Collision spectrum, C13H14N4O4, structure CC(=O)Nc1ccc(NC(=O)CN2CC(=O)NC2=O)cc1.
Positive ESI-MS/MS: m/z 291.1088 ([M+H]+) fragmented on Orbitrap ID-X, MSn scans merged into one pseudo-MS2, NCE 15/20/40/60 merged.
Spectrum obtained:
strong (>30%): 151.086 [C8H11N2O+] 109.076 [C6H9N2+] 92.049 [C6H6N+]
medium (5-30%): 65.039 113.034 [C4H5N2O2+] 43.018 [C2H3O+] 42.034 [C2H4N+] 108.068 [C6H8N2+] 93.057 [C6H7N+] 121.076 [C7H9N2+] 163.087 [C9H11N2O+]
weak (<5%): 85.039 [C3H5N2O+]
